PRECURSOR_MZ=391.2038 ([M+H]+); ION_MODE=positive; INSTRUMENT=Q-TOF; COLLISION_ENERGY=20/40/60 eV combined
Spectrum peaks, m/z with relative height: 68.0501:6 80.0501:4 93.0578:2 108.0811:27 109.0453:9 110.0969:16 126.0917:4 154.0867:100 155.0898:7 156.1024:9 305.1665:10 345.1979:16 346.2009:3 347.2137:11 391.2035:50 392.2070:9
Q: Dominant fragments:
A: 347.2137 C20H28FN2O2+; 345.1979 C20H26FN2O2+; 154.0867 C8H12NO2+; 110.0969 C7H12N+; 108.0811 C7H10N+
Q: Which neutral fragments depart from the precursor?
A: CO2 (carbon dioxide) to 347.2137, CH2O2 (formic acid (or H2O + CO)) to 345.1979
Q: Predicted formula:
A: C21H27FN2O4
Q: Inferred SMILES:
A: O=C(O)C1CCC(C(=O)N2CCC(OCc3ccc(F)cc3)CC2)N1C1CC1
